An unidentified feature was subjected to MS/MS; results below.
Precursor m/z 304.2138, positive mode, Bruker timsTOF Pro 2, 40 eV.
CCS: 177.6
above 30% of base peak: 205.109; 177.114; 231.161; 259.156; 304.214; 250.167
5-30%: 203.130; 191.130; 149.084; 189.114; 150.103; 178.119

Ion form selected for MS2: [M+H]+. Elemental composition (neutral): C16H25N5O. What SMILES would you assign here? CN(C)C(=O)C1CCCN(c2cc(NCC3CC3)ncn2)C1. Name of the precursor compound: 1-{6-[(cyclopropylmethyl)amino]pyrimidin-4-yl}-N,N-dimethylpiperidine-3-carboxamide.
